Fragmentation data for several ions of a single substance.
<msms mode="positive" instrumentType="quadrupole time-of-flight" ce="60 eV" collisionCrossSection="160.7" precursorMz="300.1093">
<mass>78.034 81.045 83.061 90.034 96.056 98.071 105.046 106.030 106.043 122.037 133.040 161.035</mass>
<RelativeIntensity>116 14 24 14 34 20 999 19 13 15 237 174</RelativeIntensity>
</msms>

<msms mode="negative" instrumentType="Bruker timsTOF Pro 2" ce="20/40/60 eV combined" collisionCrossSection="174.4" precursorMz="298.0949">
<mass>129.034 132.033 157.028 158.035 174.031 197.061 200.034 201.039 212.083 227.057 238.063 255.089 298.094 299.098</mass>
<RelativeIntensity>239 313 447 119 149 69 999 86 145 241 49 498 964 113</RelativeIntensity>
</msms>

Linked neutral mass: 299.1020 from 300.1093 as [M+H]+, 299.1022 from 298.0949 as [M-H]-
{"formula": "C14H13N5O3", "fragments": "from the [M-H]- precursor, 255.089 C13H11N4O2-, 238.063 C13H8N3O2-, 227.057 C11H7N4O2-", "smiles": "O=C1CCC(c2noc(-c3cccc4[nH]c(=O)[nH]c34)n2)CN1", "name": "4-[3-(6-oxopiperidin-3-yl)-1,2,4-oxadiazol-5-yl]-2,3-dihydro-1H-1,3-benzodiazol-2-one"}
